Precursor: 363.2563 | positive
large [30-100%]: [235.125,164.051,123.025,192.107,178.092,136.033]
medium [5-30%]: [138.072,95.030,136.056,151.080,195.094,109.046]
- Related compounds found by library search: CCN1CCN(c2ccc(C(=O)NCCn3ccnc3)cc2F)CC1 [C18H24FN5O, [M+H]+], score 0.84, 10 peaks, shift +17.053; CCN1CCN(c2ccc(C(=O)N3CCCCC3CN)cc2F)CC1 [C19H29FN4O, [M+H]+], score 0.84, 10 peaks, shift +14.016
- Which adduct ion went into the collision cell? [M+H]+
- Formula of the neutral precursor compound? C20H31FN4O
- Assigned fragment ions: 235.125 C13H16FN2O+, 192.107 C11H13FN2+, 178.092 C10H11FN2+, 164.051 C9H7FNO+, 138.072 C8H9FN+, 136.056 C8H7FN+, 123.025 C7H4FO+, 95.030 C6H4F+
- Any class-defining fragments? 109.046 = fluorobenzyl
- Compound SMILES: CCN1CCN(c2ccc(C(=O)N(C)C3CCC(N)CC3)cc2F)CC1
- Which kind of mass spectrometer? Bruker timsTOF Pro 2
- CE: 60 eV
- CCS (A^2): 203.8
